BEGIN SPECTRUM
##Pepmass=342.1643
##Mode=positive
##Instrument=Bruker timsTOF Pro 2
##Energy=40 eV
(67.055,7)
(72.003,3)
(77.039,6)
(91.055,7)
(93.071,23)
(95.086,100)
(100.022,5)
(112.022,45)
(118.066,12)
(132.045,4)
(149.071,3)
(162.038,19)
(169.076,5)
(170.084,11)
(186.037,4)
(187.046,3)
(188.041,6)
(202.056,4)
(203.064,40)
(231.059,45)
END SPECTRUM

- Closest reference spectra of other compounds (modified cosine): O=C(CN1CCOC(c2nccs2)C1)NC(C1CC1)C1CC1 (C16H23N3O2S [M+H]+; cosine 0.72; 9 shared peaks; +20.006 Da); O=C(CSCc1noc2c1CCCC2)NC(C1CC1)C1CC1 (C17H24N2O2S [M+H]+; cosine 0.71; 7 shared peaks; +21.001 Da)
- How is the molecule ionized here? [M+H]+
- Monoisotopic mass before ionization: 341.1562
- Possible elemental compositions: C14H26F2NO4P (+0.8 ppm), C19H23N3OS (+2.5 ppm), C10H22F2N7O2P (+8.7 ppm); 44 CHNOPSFCl formulas within 10 ppm
- Which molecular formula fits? C19H23N3OS
- What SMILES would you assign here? Cc1csc(CNc2cccc(C(=O)NC(C3CC3)C3CC3)c2)n1
